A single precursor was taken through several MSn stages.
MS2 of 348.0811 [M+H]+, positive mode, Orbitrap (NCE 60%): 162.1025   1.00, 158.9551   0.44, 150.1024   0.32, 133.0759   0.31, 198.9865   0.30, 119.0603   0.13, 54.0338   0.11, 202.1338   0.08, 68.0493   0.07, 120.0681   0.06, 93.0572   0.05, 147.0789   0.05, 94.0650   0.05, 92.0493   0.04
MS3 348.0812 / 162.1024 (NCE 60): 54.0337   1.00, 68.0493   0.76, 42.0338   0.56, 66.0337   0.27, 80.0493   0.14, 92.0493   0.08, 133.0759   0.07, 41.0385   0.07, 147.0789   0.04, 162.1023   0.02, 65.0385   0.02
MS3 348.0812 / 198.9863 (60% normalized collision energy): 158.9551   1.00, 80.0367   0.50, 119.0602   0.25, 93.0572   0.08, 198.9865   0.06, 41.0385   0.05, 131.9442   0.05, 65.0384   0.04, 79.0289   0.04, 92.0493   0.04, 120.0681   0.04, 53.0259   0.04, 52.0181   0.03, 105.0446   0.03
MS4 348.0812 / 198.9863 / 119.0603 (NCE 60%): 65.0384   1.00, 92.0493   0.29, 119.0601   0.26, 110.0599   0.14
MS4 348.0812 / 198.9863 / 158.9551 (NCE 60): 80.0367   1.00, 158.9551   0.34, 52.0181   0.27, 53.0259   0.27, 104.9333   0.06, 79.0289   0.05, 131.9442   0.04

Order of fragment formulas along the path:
C15H19BrN5+, minus C6H7BrN2 gives C9H12N3+
C15H19BrN5+, minus C8H11N3 gives C7H8BrN2+, minus BrH gives C7H7N2+
C15H19BrN5+, minus C8H11N3 gives C7H8BrN2+, minus C3H4 gives C4H4BrN2+
FORMULA	C15H18BrN5
SMILES	n1c(C)cc(N2CC(Cn3cc(Br)cn3)C2)nc1C1CC1
